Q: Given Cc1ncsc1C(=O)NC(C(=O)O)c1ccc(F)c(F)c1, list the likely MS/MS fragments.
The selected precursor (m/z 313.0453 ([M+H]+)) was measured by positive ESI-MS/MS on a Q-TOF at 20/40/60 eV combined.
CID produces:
313.046  1000 C13H11F2N2O3S+ | 267.040  698 C12H9F2N2OS+ | 126.001  551 C5H4NOS+ | 142.047  297 C7H6F2N+ | 100.022  268 C4H6NS+ | 70.995  196 | 98.006  133 C4H4NS+ | 143.028  109 | 73.011  86 | 168.026  83 C8H4F2NO+ | 113.020  56 C6H3F2+ | 225.042  52 | 115.036  39 C6H5F2+ | 224.034  38 | 269.037  37 | 99.013  33 C4H5NS+ | 140.031  33 C7H4F2N+ | 127.997  29
Collision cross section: 173.5
